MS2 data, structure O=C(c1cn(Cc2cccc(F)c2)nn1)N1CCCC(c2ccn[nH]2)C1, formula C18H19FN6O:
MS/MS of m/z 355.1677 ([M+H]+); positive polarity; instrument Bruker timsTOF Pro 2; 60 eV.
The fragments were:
83.030 / 12.9
107.061 / 6.4
109.045 / 100.0 (C7H6F+)
131.061 / 6.4
133.073 / 7.1
134.072 / 6.4
162.094 / 9.0
189.114 / 7.2
Ion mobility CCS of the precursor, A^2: 187.6
